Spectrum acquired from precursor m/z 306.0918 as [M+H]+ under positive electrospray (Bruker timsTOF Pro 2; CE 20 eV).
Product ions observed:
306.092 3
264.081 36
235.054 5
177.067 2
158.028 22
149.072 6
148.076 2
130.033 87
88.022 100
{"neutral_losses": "C2H2O (ketene) to 264.081", "formula": "C14H15N3O3S", "groups": "amide, methoxy, thioether, benzene ring", "smiles": "n1c(-c2ccccc2OC)noc1C1CSCN1C(C)=O"}
